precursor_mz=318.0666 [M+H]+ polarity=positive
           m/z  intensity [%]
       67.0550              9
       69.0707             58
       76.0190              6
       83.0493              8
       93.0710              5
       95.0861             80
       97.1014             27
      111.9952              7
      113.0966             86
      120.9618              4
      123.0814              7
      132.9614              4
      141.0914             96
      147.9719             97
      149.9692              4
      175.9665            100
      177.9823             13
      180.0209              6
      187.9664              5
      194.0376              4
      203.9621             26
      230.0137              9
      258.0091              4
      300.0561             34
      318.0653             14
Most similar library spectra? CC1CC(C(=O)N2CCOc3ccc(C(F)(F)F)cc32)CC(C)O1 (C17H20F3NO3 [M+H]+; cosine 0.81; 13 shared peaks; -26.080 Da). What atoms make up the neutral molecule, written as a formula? C14H17Cl2NO3. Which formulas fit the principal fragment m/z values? 300.0561 C14H16Cl2NO2+; 175.9665 C6H4Cl2NO+; 147.9719 C5H4Cl2N+; 141.0914 C8H13O2+; 113.0966 C7H13O+; 97.1014 C7H13+; 95.0861 C7H11+; 69.0707 C5H9+. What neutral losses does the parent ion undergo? H2O (water) to 300.0561. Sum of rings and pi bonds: 6. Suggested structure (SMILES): CC1CC(C(=O)Nc2cc(Cl)cc(Cl)c2O)CC(C)O1. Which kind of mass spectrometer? Bruker timsTOF Pro 2. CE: 20/40/60 eV combined. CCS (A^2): 173.3.
